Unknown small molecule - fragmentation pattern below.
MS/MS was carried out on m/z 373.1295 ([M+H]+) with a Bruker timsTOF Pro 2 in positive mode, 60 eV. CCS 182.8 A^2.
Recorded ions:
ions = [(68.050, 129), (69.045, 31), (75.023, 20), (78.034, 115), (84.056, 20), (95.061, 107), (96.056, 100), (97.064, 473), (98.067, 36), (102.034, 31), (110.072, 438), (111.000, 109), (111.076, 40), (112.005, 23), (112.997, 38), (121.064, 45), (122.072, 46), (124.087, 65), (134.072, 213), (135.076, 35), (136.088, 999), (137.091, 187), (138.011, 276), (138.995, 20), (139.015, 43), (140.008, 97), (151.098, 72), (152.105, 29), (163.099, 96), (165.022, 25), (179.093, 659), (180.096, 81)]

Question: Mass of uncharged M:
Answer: 372.1214
Question: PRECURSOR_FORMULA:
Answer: C16H18ClN8O+
Question: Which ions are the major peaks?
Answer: 179.093 C8H11N4O+; 136.088 C7H10N3+; 134.072 C7H8N3+; 111.000 C6H4Cl+; 110.072 C5H8N3+; 97.064 C6H9O+; 78.034 C5H4N+; 68.050 C4H6N+
Question: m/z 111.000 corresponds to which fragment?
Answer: C6H4Cl+
Question: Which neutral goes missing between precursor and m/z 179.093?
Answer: C8H7ClN4
Question: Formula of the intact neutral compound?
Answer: C16H17ClN8O
Question: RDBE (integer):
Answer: 12
Question: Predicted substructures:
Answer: amide; benzene ring; aryl chloride
Question: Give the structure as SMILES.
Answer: c1(Cl)ccc(-c2nnn(CC(=O)NC3CCc4nc(C)nn4C3)n2)cc1
